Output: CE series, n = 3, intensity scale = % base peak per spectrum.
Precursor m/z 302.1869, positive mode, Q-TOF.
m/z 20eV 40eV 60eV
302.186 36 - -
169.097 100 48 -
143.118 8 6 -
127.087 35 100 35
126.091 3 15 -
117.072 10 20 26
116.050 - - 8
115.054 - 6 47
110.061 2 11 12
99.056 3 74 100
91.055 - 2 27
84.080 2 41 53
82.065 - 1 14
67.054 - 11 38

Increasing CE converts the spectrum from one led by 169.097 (C8H13N2O2+) to one led by 99.056 (C4H7N2O+).
{"adduct": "[M+H]+", "fragments": "169.097 C8H13N2O2+; 127.087 C6H11N2O+; 126.091 C7H12NO+; 117.072 C9H9+; 115.054 C9H7+; 110.061 C6H8NO+; 99.056 C4H7N2O+; 91.055 C7H7+", "formula": "C17H23N3O2", "smiles": "N1(C(=O)NC2CC2c2ccccc2)CCC(NC(C)=O)CC1"}
